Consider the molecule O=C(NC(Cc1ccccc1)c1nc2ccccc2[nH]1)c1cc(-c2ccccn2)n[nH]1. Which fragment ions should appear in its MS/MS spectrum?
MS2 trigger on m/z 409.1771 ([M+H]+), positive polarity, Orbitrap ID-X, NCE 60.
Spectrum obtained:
- Intense: 221.1070
- Moderate: 92.0491 / 103.0539 / 116.0491 / 146.0709 / 190.0608 / 206.0836 / 219.0914
- Faint: 119.0600 / 172.0502 / 220.0992
